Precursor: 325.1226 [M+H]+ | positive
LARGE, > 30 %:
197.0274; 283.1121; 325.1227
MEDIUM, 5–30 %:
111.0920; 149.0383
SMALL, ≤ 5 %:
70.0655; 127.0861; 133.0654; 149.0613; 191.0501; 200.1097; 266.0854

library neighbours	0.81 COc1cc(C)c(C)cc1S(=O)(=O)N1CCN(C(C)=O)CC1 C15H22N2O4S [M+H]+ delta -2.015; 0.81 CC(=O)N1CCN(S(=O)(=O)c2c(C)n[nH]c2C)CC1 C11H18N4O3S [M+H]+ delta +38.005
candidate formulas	C8H17F5N6S (-0.7 ppm), C7H20Cl2F2N8 (-0.9 ppm), C15H20N2O4S (+2.9 ppm), C13H17FN6OS (-4.7 ppm), C10H21ClN6O2S (+5.6 ppm); 61 CHNOPSFCl formulas within 10 ppm
formula	C15H20N2O4S
name	N-[1-(3,4-dihydro-2H-1-benzopyran-6-sulfonyl)pyrrolidin-3-yl]acetamide
smiles	CC(=O)NC1CCN(S(=O)(=O)c2ccc3c(c2)CCCO3)C1
instrument	Bruker timsTOF Pro 2
collision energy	20 eV
